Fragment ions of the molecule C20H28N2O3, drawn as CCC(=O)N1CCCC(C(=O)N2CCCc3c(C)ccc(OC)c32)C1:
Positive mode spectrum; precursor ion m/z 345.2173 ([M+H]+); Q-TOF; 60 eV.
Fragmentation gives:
s (over 30%): m/z 112.076 / 84.082
m (5 to 30%): m/z 150.092 / 162.093 / 163.100 / 178.124
w (up to 5%): m/z 135.068 / 140.109 / 94.066 / 107.074
Collision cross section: 181.5
